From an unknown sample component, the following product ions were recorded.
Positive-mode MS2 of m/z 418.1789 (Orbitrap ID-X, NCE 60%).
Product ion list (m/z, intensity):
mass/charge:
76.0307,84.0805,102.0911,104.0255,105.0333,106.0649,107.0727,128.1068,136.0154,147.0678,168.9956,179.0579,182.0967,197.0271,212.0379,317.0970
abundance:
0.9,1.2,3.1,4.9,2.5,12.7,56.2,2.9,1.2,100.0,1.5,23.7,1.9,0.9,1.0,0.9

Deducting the [M+H]+ adduct from the precursor gives 418.1789 - 1.0073 = 417.1716 Da.
Formula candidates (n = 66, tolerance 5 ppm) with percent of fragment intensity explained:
C16H28ClN7O2S +0.6 ppm, 99%
C15H28N7O3PS +1.0 ppm, 100%
C21H27N3O4S -1.4 ppm, 100%
C14H24FN9O3S +2.3 ppm, 99%
C14H27N9O2S2 -3.1 ppm, 99%
Rather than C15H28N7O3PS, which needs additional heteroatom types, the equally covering C21H27N3O4S is selected (-1.4 ppm, RDBE 10).
Assigned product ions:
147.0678 C9H9NO+, loss of C12H19N2O3S
107.0727 C7H9N+, loss of C14H19N2O4S
106.0649 C7H8N+, loss of C14H20N2O4S
104.0255 C7H4O+, loss of C14H24N3O3S
102.0911 C5H12NO+, loss of C16H16N2O3S
Compound: CC1CN(CCNC(=O)c2cccc(S(=O)(=O)N(C)c3ccccc3)c2)CCO1; Formula: C21H27N3O4S
